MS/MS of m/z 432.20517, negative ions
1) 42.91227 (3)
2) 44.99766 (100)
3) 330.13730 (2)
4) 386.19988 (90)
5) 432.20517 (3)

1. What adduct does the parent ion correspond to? [M+HCOO]-
2. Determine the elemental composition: C20H26FN5O2
3. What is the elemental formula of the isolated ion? C21H27FN5O4-
4. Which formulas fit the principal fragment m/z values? 386.19988 C20H25FN5O2-
5. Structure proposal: CC1(C)CC(NC(=O)N2CCC(Cn3ccnn3)CC2)c2ccc(F)cc2O1
6. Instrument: Orbitrap ID-X
7. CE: NCE 15%
